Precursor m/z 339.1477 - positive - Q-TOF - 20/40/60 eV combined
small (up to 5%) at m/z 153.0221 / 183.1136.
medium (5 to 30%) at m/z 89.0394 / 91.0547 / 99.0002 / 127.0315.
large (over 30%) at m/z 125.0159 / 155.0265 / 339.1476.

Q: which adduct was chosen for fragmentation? [M+H]+. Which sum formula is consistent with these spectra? C17H23ClN2O3. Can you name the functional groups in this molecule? amide, methoxy, tertiary amine, benzene ring, piperazine, aryl chloride. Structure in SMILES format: N1(C(=O)C2CCCO2)CCN(Cc2cc(Cl)ccc2OC)CC1.
